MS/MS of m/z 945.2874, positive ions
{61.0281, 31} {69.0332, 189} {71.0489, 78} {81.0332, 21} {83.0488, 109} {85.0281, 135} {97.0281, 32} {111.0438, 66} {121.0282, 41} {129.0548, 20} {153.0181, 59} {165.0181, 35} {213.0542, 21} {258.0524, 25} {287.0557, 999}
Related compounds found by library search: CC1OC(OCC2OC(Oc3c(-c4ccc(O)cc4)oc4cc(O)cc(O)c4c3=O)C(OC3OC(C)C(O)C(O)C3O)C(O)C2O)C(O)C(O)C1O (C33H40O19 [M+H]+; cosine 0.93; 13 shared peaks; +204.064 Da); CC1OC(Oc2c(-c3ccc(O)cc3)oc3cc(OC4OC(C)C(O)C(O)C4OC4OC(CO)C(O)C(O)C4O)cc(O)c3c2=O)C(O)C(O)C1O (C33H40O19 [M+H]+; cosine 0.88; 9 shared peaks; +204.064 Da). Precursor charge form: [M+H]+. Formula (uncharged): C41H52O25. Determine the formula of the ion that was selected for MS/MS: C41H53O25+. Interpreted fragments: 111.0438 C6H7O2+; 85.0281 C4H5O2+; 83.0488 C5H7O+; 71.0489 C4H7O+; 69.0332 C4H5O+. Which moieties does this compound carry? ester; phenol; alcohol; glycoside; benzene ring. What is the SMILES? CC(=O)OC1C(C)OC(OC2C(Oc3c(-c4ccc(O)cc4)oc4cc(OC5OC(CO)C(O)C(O)C5O)cc(O)c4c3=O)OC(COC3OC(C)C(O)C(O)C3O)C(O)C2O)C(O)C1O. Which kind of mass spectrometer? Orbitrap ID-X. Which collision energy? NCE 60%.
